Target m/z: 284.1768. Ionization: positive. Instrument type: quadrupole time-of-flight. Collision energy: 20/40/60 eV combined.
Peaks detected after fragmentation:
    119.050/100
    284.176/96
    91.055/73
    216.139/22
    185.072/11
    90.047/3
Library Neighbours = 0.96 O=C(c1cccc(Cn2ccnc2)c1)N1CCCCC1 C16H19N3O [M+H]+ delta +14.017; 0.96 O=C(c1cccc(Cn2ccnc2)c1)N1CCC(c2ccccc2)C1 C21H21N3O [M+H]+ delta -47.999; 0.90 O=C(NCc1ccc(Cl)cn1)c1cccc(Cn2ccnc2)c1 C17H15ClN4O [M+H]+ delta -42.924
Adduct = [M+H]+
Neutral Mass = 283.1685
Formula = C17H21N3O
Precursor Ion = C17H22N3O+
Smiles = CC(C)C1CCN1C(=O)c1cccc(Cn2ccnc2)c1
